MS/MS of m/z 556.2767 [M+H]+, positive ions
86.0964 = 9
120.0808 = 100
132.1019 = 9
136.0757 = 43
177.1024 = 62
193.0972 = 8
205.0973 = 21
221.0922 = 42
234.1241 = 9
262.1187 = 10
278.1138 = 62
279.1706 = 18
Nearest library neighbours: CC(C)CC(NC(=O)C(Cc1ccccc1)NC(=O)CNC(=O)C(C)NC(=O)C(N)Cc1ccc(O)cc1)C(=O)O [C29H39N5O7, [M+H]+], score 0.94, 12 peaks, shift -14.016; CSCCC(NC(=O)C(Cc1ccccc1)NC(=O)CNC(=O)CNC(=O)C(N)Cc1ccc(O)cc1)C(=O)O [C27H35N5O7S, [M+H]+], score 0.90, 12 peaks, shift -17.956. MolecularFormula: C28H37N5O7. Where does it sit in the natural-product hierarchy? Amino acids and Peptides; Small peptides. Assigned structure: CC(C)CC(NC(=O)C(Cc1ccccc1)NC(=O)CNC(=O)CNC(=O)C(N)Cc1ccc(O)cc1)C(=O)O. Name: Leu-enkephalin. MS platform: Orbitrap ID-X. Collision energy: NCE 30.
